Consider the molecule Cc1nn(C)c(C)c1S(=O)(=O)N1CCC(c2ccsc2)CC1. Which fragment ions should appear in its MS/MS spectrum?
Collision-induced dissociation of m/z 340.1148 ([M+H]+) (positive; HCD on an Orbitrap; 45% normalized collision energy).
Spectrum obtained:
abundant, above 30% of base peak | 56.0495, 173.0381
less abundant, 5-30% | 110.0839, 125.0709, 127.0866, 166.0687, 340.1148
low abundance, below 5% | 42.0339, 109.0760, 111.0917, 146.9570, 168.0843, 175.0328
